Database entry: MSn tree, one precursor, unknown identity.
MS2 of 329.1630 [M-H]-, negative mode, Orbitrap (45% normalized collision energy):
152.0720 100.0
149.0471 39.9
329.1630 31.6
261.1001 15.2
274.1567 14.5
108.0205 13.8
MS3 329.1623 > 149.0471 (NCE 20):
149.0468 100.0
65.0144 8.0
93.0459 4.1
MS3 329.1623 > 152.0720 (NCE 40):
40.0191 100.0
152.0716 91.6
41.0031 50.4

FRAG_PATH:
C17H21N4O3- -(C11H16O2)-> C6H5N4O-
C17H21N4O3- -(C9H11N3O)-> C8H10NO2-
- What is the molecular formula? C17H22N4O3
- What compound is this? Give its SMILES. CC(C1CC1)n1nccc1NC(=O)c1coc(C2CCOCC2)n1
